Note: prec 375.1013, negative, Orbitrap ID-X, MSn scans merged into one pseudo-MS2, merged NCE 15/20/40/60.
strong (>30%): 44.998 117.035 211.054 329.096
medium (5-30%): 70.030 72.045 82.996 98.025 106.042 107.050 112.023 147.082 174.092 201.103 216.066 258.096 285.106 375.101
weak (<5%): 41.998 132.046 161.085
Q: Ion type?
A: [M+HCOO]-
Q: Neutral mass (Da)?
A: 330.1038
Q: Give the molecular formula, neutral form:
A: C17H18N2O3S
Q: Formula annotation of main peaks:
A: 329.096 C17H17N2O3S-; 285.106 C16H17N2OS-; 211.054 C9H11N2O2S-; 117.035 C8H5O-; 98.025 C4H4NO2-
Q: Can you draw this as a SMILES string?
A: CC(O)(CNC(=O)NCc1cccs1)c1cc2ccccc2o1
